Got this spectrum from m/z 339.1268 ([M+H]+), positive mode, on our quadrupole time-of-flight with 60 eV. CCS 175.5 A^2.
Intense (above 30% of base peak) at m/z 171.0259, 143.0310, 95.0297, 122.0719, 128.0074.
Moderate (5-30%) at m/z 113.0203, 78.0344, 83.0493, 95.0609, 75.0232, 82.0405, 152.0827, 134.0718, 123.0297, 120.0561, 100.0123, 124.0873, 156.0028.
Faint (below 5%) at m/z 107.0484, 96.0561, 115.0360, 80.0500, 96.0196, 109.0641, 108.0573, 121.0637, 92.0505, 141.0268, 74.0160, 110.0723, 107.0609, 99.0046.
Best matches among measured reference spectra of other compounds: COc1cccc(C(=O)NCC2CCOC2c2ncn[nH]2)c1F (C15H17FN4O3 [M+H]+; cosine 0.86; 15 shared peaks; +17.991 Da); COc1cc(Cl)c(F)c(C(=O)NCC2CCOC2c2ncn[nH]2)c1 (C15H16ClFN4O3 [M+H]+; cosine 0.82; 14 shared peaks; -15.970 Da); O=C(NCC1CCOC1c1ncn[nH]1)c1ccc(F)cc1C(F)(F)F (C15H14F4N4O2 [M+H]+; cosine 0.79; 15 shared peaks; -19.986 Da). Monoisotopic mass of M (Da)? 338.1190. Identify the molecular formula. C15H16F2N4O3. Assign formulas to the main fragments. 171.0259 C8H5F2O2+; 143.0310 C7H5F2O+; 95.0297 C6H4F+. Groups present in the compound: amide, methoxy, benzene ring, aryl fluoride. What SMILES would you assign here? COc1ccc(F)c(C(=O)NCC2CCOC2c2ncn[nH]2)c1F.
